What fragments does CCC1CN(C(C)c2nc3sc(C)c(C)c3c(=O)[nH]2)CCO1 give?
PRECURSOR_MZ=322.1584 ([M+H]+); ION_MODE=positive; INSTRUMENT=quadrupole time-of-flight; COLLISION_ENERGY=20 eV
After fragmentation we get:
"mz","height"
"322.1594","100"
"207.0593","79"
"142.1233","35"
"116.1081","4"
